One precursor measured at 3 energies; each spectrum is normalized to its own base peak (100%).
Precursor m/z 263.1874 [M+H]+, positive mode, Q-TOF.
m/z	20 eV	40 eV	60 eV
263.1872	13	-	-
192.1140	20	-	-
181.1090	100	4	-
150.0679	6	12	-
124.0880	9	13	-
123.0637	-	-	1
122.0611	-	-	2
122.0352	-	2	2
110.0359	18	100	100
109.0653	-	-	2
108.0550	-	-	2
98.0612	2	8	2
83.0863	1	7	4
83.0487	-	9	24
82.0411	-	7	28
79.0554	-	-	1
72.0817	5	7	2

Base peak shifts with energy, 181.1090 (C8H13N4O+) first, then 110.0359 (C4H4N3O+) at the top of the ramp.
formula: C14H22N4O
smiles: C=CCN(C)C(=O)Nc1ccnn1C1CCCCC1
name: 1-(1-cyclohexyl-1H-pyrazol-5-yl)-3-methyl-3-(prop-2-en-1-yl)urea
